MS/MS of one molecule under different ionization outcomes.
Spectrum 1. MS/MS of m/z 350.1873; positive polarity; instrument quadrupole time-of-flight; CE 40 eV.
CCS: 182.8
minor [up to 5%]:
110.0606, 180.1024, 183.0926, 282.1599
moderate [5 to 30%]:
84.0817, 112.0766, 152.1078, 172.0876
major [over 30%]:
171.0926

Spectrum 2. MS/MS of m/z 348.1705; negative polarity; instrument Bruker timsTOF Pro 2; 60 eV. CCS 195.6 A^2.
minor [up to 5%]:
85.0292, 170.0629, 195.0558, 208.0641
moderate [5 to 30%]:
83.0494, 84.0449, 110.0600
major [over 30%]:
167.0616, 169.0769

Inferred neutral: 349.1800 from 350.1873 as [M+H]+, 349.1778 from 348.1705 as [M-H]-
Top-ranked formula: C21H23N3O2. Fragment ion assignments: from the [M-H]- precursor, 169.0769 C11H9N2-; 167.0616 C11H7N2-; 110.0600 C6H8NO-; 84.0449 C4H6NO-; 83.0494 C5H7O-. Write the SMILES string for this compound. O=C(Nc1ccncc1-c1ccccc1)C1CCCN(C(=O)C2CC2)C1. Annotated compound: 1-cyclopropanecarbonyl-N-(3-phenylpyridin-4-yl)piperidine-3-carboxamide.
